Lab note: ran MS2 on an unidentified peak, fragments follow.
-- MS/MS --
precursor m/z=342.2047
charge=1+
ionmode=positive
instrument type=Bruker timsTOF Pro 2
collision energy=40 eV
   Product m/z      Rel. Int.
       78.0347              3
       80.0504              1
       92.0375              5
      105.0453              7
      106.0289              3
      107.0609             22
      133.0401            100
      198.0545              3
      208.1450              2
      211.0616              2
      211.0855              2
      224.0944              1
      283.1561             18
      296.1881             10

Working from [M+H]+: M = 342.2047 - 1.0073 = 341.1974 Da.
Mass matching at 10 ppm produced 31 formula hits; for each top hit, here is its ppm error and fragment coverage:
C14H24FN7O2 -0.4 ppm, 97%
C15H28N5O2P -1.9 ppm, 97%
C14H32NO6P +2.0 ppm, 88%
C17H23N7O +3.0 ppm, 100%
C15H33FNO2PS +6.0 ppm, 86%
Rather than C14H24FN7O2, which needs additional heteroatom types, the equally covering C17H23N7O is selected (+3.0 ppm, RDBE 10).
Assigned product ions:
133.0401 C7H5N2O+, loss of C10H19N5
107.0609 C6H7N2+, loss of C11H17N5O
105.0453 C6H5N2+, loss of C11H19N5O
Fragment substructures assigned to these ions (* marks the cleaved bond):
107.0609 *c1cc(CC(*)C)n[nH]1
105.0453 *c1cc(CC(*)C)n[nH]1
The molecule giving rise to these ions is CC(Cc1cc(NC(=O)c2cnc3c(c2)nnn3C)[nH]n1)C(C)(C)C (C17H23N7O).
